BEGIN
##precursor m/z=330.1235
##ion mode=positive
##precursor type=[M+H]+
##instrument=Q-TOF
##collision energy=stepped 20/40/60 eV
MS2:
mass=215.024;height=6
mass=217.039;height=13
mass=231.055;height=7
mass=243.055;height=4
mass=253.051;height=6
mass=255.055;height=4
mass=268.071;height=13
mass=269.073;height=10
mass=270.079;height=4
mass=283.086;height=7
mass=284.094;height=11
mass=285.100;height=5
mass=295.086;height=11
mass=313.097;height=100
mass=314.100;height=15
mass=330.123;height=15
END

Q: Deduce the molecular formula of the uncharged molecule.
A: C15H15F4N3O
Q: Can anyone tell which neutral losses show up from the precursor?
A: H3N (ammonia) to 313.097
Q: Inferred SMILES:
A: N#Cc1cc(F)c(C(F)(F)F)cc1N1CCCC(CC(N)=O)C1
